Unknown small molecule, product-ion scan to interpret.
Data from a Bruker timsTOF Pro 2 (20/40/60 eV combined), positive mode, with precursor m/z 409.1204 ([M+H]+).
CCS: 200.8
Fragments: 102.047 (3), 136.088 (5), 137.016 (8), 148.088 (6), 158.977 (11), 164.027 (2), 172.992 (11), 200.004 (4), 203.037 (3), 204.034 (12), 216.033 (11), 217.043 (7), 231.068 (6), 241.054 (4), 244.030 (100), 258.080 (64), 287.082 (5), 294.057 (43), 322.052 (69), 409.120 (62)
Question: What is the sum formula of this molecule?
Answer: C19H22Cl2N4O2
Question: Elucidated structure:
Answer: O=C(Nc1cc2n(n1)CCCC2)C(c1ccc(Cl)cc1Cl)N1CCOCC1
